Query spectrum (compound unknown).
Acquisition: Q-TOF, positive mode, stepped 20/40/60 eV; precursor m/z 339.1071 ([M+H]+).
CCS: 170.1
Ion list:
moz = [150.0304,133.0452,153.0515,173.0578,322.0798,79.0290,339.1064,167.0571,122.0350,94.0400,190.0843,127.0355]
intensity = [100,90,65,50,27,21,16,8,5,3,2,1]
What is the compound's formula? C15H13F3N4O2
Connectivity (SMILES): CC(NC(=O)c1nccnc1C(N)=O)c1ccccc1C(F)(F)F
